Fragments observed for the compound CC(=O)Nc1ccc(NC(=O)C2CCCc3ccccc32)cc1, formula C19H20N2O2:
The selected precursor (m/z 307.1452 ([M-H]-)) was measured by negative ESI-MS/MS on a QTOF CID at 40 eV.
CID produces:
105.0466:5
133.0409:82
149.0714:18
175.0510:100
